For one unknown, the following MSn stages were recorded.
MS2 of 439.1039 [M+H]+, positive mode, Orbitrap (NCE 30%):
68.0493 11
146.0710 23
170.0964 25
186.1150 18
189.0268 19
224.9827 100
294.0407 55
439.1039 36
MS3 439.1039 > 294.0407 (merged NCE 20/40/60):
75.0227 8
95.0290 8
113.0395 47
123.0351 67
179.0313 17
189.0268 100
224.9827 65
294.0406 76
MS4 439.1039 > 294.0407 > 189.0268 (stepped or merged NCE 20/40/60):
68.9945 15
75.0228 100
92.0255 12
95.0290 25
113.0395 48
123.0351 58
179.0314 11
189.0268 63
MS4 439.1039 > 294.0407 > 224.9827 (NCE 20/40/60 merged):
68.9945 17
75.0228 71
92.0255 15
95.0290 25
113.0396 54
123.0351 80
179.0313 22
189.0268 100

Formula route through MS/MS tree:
C19H18F3N4O3S+ -(C8H7N3)-> C11H11F3NO3S+ -(C4H7N)-> C7H4F3O3S+
1. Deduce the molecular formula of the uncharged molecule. C19H17F3N4O3S
2. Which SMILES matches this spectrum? O=S(=O)(c1ccc(OC(F)(F)F)cc1)N1CCC(n2cc(-c3ccccc3)nn2)C1
